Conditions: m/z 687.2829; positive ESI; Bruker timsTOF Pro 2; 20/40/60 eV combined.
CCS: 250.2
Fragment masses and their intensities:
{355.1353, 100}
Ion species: [2M+Na]+
Formula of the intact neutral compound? C14H19F3N4O2
Determine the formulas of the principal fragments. 355.1353 C14H19F3N4NaO2+
